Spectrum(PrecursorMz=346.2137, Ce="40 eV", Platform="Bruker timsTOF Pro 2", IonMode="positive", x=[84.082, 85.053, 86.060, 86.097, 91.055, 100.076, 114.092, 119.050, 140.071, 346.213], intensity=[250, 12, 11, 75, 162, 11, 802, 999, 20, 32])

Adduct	[M+H]+
Formula	C19H27N3O3
Fragments	119.050 C8H7O+, 114.092 C6H12NO+, 84.082 C5H10N+
Name	4-ethyl-2-[4-(4-methylbenzoyl)piperazine-1-carbonyl]morpholine
Smiles	CCN1CCOC(C(=O)N2CCN(C(=O)c3ccc(C)cc3)CC2)C1
